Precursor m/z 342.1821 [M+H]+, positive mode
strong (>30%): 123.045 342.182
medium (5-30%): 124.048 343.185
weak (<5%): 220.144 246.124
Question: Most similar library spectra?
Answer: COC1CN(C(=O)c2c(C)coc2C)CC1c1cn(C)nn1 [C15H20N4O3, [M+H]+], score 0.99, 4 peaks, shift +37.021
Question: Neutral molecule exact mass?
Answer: 341.1739
Question: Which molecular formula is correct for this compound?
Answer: C19H23N3O3
Question: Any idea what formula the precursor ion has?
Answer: C19H24N3O3+
Question: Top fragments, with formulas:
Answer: 246.124 C13H16N3O2+, 123.045 C7H7O2+
Question: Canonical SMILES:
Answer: CCc1ccnc(C(=O)N2CCN(C(=O)c3cc(C)oc3C)CC2)c1
Question: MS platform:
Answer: Bruker timsTOF Pro 2
Question: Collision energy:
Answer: 20 eV
Question: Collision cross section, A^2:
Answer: 181.2
